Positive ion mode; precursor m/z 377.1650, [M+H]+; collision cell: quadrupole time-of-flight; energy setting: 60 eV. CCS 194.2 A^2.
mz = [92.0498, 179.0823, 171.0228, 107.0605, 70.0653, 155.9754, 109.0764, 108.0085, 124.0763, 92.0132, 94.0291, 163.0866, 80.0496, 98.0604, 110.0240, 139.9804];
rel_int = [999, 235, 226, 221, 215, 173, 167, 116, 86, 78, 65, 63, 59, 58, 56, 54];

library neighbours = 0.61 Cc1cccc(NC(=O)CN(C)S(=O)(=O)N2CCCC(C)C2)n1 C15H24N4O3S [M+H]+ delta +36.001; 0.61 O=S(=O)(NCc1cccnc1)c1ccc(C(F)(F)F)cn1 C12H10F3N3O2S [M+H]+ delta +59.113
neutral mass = 376.1569
formula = C18H24N4O3S
diagnostic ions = 70.0653 = pyrrolinium (proline/pyrrolidine immonium)
smiles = CC(C)N(Cc1ccccn1)S(=O)(=O)c1c[nH]c(C(=O)N2CCCC2)c1
